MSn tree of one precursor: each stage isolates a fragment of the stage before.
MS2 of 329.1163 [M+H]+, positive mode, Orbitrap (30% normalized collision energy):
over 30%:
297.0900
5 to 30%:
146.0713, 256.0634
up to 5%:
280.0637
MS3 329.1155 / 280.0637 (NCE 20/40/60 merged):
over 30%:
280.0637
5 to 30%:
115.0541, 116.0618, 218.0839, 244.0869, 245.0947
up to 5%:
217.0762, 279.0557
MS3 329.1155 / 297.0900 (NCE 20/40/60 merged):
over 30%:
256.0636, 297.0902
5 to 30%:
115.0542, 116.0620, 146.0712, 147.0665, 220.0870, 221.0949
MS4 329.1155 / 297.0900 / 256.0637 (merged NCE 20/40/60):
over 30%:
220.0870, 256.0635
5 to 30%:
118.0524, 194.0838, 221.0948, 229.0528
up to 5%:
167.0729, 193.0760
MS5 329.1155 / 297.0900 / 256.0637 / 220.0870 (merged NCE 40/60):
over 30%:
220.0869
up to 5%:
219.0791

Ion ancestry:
C17H18ClN4O+, minus CH7NO gives C16H11ClN3+
C17H18ClN4O+, minus CH4O gives C16H14ClN4+, minus C2H3N gives C14H11ClN3+, minus ClH gives C14H10N3+
Give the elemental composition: C17H17ClN4O. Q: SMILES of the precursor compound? COC(C)(CNc1ncnc2cnccc12)c1cccc(Cl)c1.
